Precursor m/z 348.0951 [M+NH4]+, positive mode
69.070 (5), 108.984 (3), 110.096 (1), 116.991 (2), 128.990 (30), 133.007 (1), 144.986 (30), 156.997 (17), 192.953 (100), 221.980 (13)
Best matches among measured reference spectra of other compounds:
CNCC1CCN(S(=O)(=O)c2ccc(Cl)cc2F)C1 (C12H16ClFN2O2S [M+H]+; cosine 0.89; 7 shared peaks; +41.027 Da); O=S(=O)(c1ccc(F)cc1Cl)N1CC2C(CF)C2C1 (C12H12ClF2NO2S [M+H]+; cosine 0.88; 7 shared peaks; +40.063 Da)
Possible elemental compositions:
C16H20Cl2OS (+0.3 ppm), C14H16ClFN2O2S (+2.3 ppm), C7H10F4N8OS (-6.6 ppm), C8H19N4O4PS2 (+8.3 ppm); 98 CHNOPSFCl formulas within 10 ppm
Molecular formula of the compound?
C14H16ClFN2O2S
Which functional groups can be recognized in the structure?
nitrile, sulfonamide, benzene ring, aryl fluoride, aryl chloride
SMILES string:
CC(C1CC1)N(CCC#N)S(=O)(=O)c1ccc(F)cc1Cl
Instrument:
Bruker timsTOF Pro 2
Collision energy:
40 eV
Collision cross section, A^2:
172.8
